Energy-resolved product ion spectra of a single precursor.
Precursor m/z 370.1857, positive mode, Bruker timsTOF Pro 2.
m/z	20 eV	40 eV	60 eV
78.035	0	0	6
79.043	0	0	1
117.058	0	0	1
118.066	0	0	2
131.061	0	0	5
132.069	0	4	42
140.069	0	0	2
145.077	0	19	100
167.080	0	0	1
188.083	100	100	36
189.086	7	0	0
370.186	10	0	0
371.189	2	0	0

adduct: [M+H]+
fragments: 188.083 C10H10N3O+
formula: C17H22F3N5O
smiles: CC(N1CCN(C(=O)NCCc2cn3ccccc3n2)CC1)C(F)(F)F
